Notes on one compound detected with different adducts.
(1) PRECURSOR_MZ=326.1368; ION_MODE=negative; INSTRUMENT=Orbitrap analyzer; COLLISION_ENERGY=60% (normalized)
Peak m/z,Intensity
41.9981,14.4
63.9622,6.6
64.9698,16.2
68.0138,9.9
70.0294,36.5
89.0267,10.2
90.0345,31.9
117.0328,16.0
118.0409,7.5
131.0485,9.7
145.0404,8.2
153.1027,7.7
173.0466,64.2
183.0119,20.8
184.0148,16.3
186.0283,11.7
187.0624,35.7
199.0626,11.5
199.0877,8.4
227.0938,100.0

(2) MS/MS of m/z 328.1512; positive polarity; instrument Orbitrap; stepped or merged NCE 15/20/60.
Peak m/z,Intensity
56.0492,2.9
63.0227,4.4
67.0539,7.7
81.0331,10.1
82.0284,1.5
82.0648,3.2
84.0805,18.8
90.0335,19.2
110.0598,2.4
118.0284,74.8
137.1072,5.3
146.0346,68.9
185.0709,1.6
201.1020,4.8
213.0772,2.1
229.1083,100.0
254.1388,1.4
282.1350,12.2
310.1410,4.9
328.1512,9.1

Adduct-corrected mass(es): 327.1441 from 326.1368 as [M-H]-, 327.1439 from 328.1512 as [M+H]+.
Question: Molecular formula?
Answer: C15H17N7O2
Question: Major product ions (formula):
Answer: from the [M-H]- precursor, 227.0938 C12H11N4O-; 187.0624 C9H7N4O-; 173.0466 C8H5N4O-; 90.0345 C6H4N-; 70.0294 C3H4NO-
Question: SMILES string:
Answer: O=C(c1ccc2n[nH]nc2c1)N1CCCC(n2cc(CO)nn2)C1
